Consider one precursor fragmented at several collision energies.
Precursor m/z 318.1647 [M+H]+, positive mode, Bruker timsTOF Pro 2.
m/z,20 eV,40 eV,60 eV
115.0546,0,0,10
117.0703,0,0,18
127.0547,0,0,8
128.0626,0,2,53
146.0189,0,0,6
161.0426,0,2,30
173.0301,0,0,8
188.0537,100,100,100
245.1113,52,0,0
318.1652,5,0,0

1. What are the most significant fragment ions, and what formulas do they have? 245.1113 C14H17N2S+; 188.0537 C11H10NS+; 128.0626 C10H8+
2. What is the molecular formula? C17H23N3OS
3. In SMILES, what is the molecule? Cc1ncsc1-c1ccc(CNC(C)(C)C(=O)N(C)C)cc1
4. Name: N,N,2-trimethyl-2-({[4-(4-methyl-1,3-thiazol-5-yl)phenyl]methyl}amino)propanamide
